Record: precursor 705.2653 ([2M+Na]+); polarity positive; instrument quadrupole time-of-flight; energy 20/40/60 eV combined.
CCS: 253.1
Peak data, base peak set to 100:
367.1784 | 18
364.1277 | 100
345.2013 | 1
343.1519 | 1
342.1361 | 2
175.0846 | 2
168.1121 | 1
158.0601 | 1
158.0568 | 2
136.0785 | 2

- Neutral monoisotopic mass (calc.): 341.1376
- Which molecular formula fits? C18H19N3O4
- Parent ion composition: C36H38N6NaO8+
- Which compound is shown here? N-[(4,6-dimethyl-2-oxo-1,2-dihydropyridin-3-yl)methyl]-2-(3-oxo-3,4-dihydro-2H-1,4-benzoxazin-4-yl)acetamide
- Resolved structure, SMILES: Cc1cc(C)c(CNC(=O)CN2C(=O)COc3ccccc32)c(=O)[nH]1
